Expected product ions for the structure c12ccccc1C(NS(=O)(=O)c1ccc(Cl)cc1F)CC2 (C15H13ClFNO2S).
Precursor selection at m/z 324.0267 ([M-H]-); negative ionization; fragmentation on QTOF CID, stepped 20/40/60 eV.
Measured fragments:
tall, above 30% of base peak: 240.0595 324.0287 [C15H12ClFNO2S-] | medium, 5-30%: 102.0362 108.9865 128.9916 [C6H3ClF-] 130.0663 [C9H8N-] 187.9568 [C6H3ClNO2S-] 207.9630 304.0218 [C15H11ClNO2S-] | short, below 5%: 111.0012 [C6H4Cl-]
